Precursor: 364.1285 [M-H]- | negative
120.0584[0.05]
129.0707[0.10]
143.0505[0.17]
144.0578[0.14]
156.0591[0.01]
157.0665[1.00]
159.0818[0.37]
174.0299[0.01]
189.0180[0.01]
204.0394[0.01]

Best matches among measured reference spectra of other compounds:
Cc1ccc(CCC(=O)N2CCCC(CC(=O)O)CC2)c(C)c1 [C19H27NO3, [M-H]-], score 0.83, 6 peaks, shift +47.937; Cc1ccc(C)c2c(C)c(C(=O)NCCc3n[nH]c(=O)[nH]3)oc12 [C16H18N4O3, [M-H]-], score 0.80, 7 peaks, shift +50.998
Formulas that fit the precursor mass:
C15H28ClN3OS2 (-1.2 ppm), C18H18F3N3O2 (+1.8 ppm), C14H20N7O3P (-2.0 ppm), C10H20FN9O3S (-9.9 ppm); 90 CHNOPSFCl formulas within 10 ppm
Neutral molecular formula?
C18H18F3N3O2
What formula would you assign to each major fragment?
159.0818 C11H11O-; 143.0505 C10H7O-; 129.0707 C10H9-
Identify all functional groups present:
amide, benzene ring, furan, pyrazole, trifluoromethyl
Proposed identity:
N-[1,4-dimethyl-3-(trifluoromethyl)-1H-pyrazol-5-yl]-3,4,7-trimethyl-1-benzofuran-2-carboxamide
Report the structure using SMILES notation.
Cc1c(C(F)(F)F)nn(C)c1NC(=O)c1oc2c(C)ccc(C)c2c1C
Instrument:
Bruker timsTOF Pro 2
Energy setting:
60 eV
CCS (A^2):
188.4
